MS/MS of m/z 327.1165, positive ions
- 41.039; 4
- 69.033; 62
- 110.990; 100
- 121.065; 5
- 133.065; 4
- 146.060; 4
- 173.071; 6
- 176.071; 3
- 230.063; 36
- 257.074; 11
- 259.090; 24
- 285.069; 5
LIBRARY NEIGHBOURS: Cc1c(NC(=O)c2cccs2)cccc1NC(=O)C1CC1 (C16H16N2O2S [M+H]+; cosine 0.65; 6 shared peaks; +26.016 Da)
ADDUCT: [M+H]+
CANDIDATE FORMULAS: C18H18N2O2S (+1.0 ppm), C10H19F5N2O2S (+1.5 ppm), C13H13F3N6O (-3.3 ppm); 33 CHNOPSFCl formulas within 5 ppm
FORMULA: C18H18N2O2S
FRAGMENTS: 230.063 C13H12NOS+, 110.990 C5H3OS+, 69.033 C4H5O+
SMILES: O=C(Nc1ccc2c(c1)CN(C(=O)C1CC1)CC2)c1cccs1
INSTRUMENT: Orbitrap ID-X
COLLISION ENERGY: NCE 45%
